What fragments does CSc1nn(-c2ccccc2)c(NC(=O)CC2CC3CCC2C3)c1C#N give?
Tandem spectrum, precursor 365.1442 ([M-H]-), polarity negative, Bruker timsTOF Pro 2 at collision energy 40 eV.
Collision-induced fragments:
> 30 %	241.019 [C11H5N4OS-]; 350.121 [C19H18N4OS-]; 365.146 [C20H21N4OS-]
5–30 %	201.104; 209.047 [C11H5N4O-]; 214.031; 229.056 [C11H9N4S-]; 256.079; 271.103 [C14H15N4S-]
≤ 5 %	107.979; 117.046; 121.982; 213.025 [C10H5N4S-]
Ion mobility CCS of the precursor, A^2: 194.7
